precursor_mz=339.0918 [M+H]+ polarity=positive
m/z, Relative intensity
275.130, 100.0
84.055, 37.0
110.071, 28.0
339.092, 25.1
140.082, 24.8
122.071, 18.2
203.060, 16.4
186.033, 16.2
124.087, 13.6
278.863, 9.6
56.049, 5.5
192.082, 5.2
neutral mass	338.0849
formula	C14H15FN4O3S
fragments	203.060 C6H11N4O2S+; 192.082 C11H11FNO+; 186.033 C6H8N3O2S+; 84.055 C3H6N3+; 56.049 C3H6N+
smiles	Cn1cnnc1S(=O)(=O)C1CN(C(=O)Cc2ccc(F)cc2)C1
instrument	Orbitrap ID-X
collision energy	NCE 20
